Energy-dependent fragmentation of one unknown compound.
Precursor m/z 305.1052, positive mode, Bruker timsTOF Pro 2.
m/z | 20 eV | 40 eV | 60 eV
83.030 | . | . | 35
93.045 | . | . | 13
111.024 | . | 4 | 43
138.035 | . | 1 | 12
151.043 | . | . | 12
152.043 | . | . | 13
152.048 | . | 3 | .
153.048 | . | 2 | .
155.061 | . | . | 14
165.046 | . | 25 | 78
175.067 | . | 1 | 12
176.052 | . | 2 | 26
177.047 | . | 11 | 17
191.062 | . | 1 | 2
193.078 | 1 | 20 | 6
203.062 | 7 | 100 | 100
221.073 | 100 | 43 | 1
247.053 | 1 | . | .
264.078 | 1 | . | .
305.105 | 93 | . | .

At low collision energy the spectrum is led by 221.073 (C11H10FN2O2+); at high energy, 203.062 (C11H8FN2O+) takes over.
adduct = [M+H]+
fragments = 221.073 C11H10FN2O2+; 203.062 C11H8FN2O+; 193.078 C10H10FN2O+; 177.047 C9H6FN2O+; 176.052 C10H7FNO+; 93.045 C5H5N2+
formula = C14H13FN4O3
smiles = Cc1noc(C2CC(O)CN2c2nc3cc(F)ccc3o2)n1
